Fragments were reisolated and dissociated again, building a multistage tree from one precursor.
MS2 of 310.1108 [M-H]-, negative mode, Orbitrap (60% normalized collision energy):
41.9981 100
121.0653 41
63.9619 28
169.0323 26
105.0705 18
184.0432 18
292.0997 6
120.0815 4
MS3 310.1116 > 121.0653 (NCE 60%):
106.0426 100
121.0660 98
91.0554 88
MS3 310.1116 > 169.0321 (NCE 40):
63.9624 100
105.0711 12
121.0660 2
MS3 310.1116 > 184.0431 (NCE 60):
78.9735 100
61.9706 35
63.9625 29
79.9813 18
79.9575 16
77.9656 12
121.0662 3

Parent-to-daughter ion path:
C15H20NO4S- -(C7H11NO2)-> C8H9O2S-
C15H20NO4S- -(C7H10O2)-> C8H10NO2S-
Formula	C15H21NO4S
Smiles	Cc1ccc(S(=O)(=O)NC(=O)C2CCOC(C)C2)c(C)c1
